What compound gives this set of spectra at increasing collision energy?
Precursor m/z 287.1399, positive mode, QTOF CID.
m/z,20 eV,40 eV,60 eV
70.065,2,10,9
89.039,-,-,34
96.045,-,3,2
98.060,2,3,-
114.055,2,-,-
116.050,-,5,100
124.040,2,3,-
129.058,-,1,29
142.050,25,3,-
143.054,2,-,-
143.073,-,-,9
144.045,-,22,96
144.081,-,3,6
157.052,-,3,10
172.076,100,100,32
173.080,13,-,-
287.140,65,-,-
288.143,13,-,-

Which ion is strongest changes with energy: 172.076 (C11H10NO+) at the low end, 116.050 (C8H6N+) at the high end.
Adduct: [M+H]+
Fragments: 172.076 C11H10NO+; 144.045 C9H6NO+; 142.050 C6H8NO3+; 129.058 C9H7N+; 116.050 C8H6N+; 70.065 C4H8N+
Formula: C16H18N2O3
Smiles: CCn1cc(C(=O)N2CCC(C(=O)O)C2)c2ccccc21
